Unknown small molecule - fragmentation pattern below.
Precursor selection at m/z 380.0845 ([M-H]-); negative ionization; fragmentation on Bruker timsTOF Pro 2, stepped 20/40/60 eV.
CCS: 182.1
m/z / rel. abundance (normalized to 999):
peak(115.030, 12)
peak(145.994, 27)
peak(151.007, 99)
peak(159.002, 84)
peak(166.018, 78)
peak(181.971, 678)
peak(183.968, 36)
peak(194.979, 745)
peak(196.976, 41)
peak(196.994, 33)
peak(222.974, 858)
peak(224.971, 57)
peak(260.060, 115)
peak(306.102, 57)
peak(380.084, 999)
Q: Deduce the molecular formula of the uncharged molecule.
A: C17H20ClN3O3S
Q: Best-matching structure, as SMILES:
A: CCOC(=O)C1CCCN(C(=O)CSc2nc3cc(Cl)ccc3[nH]2)C1
